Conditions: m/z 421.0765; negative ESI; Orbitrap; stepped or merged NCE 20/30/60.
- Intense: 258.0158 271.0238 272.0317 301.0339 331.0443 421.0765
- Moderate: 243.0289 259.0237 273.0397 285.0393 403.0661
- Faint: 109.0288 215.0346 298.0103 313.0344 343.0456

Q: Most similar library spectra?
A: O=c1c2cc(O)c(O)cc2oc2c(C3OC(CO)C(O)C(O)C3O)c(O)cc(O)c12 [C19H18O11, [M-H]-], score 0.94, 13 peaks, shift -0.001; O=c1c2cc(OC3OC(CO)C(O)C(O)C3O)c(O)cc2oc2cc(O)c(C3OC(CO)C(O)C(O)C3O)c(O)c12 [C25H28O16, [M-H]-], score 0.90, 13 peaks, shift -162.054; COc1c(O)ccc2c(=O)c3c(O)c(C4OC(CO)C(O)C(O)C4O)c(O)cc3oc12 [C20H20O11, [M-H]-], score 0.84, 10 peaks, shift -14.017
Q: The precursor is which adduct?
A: [M-H]-
Q: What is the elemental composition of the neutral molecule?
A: C19H18O11
Q: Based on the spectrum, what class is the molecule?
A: Benzopyrans / 1-benzopyrans
Q: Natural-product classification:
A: Shikimates and Phenylpropanoids / Xanthones / Plant xanthones
Q: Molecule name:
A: Mangiferin
Q: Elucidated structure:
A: O=c1c2cc(O)c(O)cc2oc2cc(O)c(C3OC(CO)C(O)C(O)C3O)c(O)c12
